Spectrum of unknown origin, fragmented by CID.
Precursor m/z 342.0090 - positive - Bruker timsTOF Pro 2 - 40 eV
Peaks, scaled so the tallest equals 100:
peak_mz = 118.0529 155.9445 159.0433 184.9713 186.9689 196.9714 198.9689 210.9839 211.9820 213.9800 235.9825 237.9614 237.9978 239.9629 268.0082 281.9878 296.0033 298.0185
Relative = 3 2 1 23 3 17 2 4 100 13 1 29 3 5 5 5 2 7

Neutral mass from [M+H]+: 342.0090 - 1.0073 = 341.0017 Da.
Allowing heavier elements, C12H12BrN3O4 fits at +1.8 ppm (RDBE 8).
Major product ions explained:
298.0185 C11H13BrN3O2+, loss of carbon dioxide (CO2)
281.9878 C10H9BrN3O2+, loss of C2H4O2
268.0082 C10H11BrN3O+, loss of C2H2O3
237.9978 C9H9BrN3+, loss of C3H4O4
237.9614 C8H5BrN3O+, loss of C4H8O3
211.9820 C7H7BrN3+, loss of C5H6O4
196.9714 C7H6BrN2+, loss of C5H7NO4
118.0529 C7H6N2+, loss of C5H7BrNO4
Verdict: 2-({7-bromoimidazo[1,2-a]pyridin-3-yl}carbamoyl)-2-methoxy-2-methylacetic acid, formula C12H12BrN3O4, SMILES OC(=O)C(C)(OC)C(=O)Nc1cnc2cc(Br)ccn12.
